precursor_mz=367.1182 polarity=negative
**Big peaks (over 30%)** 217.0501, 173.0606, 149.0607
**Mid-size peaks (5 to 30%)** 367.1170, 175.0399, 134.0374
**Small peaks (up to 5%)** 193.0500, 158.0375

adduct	[M-H]-
formula	C21H20O6
rdbe	12
class	Linear diarylheptanoids
np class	Shikimates and Phenylpropanoids / Diarylheptanoids
name	curcumin
smiles	COc1cc(C=CC(=O)CC(=O)C=Cc2ccc(O)c(OC)c2)ccc1O
reported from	Curcuma longa, Curcuma xanthorrhiza, Zingiber zerumbet, Zingiber purpureum and 11 more
instrument	Orbitrap ID-X
collision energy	NCE 20%
